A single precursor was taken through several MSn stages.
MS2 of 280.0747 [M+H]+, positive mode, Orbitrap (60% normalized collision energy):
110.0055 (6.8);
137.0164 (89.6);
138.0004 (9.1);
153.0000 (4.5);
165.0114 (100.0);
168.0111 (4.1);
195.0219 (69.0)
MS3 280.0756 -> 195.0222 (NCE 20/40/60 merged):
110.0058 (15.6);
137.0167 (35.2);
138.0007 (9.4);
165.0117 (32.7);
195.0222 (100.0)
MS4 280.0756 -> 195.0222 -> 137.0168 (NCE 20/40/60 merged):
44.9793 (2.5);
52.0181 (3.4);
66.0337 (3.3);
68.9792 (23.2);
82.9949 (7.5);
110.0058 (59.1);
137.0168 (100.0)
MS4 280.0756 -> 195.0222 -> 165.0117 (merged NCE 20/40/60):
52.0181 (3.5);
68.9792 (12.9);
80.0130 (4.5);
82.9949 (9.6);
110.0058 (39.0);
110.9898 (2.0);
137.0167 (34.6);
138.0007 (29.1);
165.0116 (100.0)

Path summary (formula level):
C12H14N3O3S+ -(C4H7NO)-> C8H7N2O2S+ -(C2H2O2)-> C6H5N2S+
C12H14N3O3S+ -(C4H7NO)-> C8H7N2O2S+ -(CH2O)-> C7H5N2OS+
- What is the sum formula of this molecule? C12H13N3O3S
- Top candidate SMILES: CC(C)NC(=O)Nc1nc2cc3c(cc2s1)OCO3
